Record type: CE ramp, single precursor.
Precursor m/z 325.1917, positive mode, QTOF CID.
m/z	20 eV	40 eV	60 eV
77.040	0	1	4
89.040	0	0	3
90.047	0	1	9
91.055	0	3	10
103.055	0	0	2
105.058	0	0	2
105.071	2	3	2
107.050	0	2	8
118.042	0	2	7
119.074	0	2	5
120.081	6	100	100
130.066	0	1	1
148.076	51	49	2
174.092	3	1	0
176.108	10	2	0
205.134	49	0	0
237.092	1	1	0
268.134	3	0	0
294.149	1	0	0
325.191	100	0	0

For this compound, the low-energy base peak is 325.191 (C20H25N2O2+) and the high-energy base peak is 120.081 (C8H10N+).
1. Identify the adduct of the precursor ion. [M+H]+
2. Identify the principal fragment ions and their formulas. 205.134 C12H17N2O+; 176.108 C11H14NO+; 148.076 C9H10NO+; 120.081 C8H10N+
3. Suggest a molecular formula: C20H24N2O2
4. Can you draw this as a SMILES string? CNC(=O)c1ccc(CN2CC(C)OCC2c2ccccc2)cc1
